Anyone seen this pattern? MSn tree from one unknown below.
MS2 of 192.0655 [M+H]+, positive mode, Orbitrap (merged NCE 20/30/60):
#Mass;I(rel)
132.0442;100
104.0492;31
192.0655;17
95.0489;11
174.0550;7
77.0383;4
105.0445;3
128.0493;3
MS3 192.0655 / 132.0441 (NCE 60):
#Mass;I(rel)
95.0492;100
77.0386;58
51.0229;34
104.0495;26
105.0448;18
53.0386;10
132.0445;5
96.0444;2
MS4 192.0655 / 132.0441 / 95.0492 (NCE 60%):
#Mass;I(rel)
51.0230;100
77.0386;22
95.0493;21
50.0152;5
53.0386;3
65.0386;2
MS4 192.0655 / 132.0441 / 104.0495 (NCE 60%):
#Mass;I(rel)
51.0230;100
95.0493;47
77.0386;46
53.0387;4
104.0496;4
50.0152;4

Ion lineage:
C10H10NO3+, minus C2H4O2 gives C8H6NO+, minus CO gives C7H6N+
Provide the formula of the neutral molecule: C10H9NO3. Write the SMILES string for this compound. C(C(=O)O)C1NC(=O)c2ccccc21.
